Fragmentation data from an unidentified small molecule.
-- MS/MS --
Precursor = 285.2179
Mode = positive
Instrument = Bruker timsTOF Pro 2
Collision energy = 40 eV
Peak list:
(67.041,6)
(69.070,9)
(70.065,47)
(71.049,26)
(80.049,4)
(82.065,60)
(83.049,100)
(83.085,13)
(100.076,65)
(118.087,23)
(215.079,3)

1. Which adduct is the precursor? [M+H]+
2. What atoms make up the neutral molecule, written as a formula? C15H28N2O3
3. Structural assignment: CC1(CNC(=O)NCC2(O)CCOC2)CCCCCC1
